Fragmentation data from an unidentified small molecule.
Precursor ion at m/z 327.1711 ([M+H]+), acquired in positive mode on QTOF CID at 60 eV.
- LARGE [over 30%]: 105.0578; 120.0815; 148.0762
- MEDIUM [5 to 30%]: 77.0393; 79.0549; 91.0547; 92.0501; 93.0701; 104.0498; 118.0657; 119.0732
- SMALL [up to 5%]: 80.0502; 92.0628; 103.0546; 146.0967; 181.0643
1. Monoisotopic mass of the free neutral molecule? 326.1630
2. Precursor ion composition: C19H23N2O3+
3. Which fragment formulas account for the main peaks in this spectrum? 148.0762 C9H10NO+, 120.0815 C8H10N+, 105.0578 C7H7N+
4. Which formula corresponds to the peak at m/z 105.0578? C7H7N+
5. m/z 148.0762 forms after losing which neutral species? C10H13NO2
6. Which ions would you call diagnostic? 91.0547 = benzyl/tropylium; 77.0393 = phenyl
7. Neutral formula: C19H22N2O3
8. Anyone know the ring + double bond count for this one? 10
9. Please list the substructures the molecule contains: amide, phenol, aniline nitrogen, benzene ring, morpholine
10. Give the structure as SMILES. CN(C)c1ccc(C(=O)N2CCOC(c3cccc(O)c3)C2)cc1
